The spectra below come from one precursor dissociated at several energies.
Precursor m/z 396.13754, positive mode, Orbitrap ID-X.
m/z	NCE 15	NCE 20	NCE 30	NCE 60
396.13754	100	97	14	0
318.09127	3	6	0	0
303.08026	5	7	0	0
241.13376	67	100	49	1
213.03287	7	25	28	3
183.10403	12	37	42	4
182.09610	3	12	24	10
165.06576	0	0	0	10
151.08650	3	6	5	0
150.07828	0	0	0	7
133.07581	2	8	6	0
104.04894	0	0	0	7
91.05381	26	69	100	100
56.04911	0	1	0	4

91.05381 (C7H7+) becomes the base peak at high energy, while 396.13754 (C21H22N3O3S+) holds that role at low energy.
Precursor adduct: [M+H]+. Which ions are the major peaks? 213.03287 C8H9N2O3S+; 182.09610 C13H12N+; 91.05381 C7H7+. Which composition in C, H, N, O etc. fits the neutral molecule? C21H21N3O3S. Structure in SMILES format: O=C1NCCCn2cc(S(=O)(=O)N(Cc3ccccc3)c3ccccc3)cc21. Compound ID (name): N-BENZYL-1-OXO-N-PHENYL-1H,2H,3H,4H,5H-PYRROLO[1,2-A][1,4]DIAZEPINE-8-SULFONAMIDE.
